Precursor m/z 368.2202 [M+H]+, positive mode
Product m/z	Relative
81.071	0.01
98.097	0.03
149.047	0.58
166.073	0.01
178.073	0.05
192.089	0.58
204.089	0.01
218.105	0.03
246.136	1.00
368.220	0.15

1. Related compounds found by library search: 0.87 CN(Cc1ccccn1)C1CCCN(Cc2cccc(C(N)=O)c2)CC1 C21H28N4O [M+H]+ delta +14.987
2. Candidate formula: C19H25N7O
3. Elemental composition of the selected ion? C19H26N7O+
4. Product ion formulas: 246.136 C12H16N5O+; 192.089 C8H10N5O+; 178.073 C7H8N5O+; 149.047 C6H5N4O+
5. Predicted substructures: tertiary amine; pyridine; pyrazole; pyrimidine
6. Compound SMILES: c1(CN(C)C2CCCN(c3nc4c(cnn4C)c(=O)[nH]3)CC2)ccccn1
7. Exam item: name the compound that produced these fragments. 1-methyl-6-(4-{methyl[(pyridin-2-yl)methyl]amino}azepan-1-yl)-1H,4H,5H-pyrazolo[3,4-d]pyrimidin-4-one
8. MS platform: Bruker timsTOF Pro 2
9. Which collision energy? 20/40/60 eV combined
10. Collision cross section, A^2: 181.2
